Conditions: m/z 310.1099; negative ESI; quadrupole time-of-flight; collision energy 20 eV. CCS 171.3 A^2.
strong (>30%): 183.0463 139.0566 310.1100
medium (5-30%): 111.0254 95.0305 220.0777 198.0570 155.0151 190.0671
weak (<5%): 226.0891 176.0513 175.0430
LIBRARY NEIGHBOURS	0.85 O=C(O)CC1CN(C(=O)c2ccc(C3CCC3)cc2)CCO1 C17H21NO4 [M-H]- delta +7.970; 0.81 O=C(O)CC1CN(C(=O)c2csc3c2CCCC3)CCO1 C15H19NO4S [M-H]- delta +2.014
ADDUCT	[M-H]-
CANDIDATE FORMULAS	C11H14F5N5 (+0.8 ppm), C15H18FNO5 (+0.9 ppm), C12H19F2NO6 (-2.8 ppm), C8H16ClF2N9 (-4.3 ppm); 39 CHNOPSFCl formulas within 10 ppm
FORMULA	C15H18FNO5
PRECURSOR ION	C15H17FNO5-
FRAGMENTS	139.0566 C8H8FO-; 111.0254 C6H4FO-; 95.0305 C6H4F-
SMILES	CCOc1c(F)cccc1C(=O)N1CCOC(CC(=O)O)C1
